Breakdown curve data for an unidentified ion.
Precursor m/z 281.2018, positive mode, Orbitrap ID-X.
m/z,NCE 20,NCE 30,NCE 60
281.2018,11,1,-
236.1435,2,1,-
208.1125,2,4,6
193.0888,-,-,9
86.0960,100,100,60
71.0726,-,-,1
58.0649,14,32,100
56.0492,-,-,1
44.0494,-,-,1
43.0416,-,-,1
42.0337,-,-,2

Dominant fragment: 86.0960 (C5H12N+) at low energy, 58.0649 (C3H8N+) at high energy.
1. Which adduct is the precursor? [M+H]+
2. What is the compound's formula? C19H24N2
3. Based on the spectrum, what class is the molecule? Organoheterocyclic compounds > Benzazepines > Dibenzazepines
4. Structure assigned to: imipramine
5. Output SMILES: CN(C)CCCN1c2ccccc2CCc2ccccc21
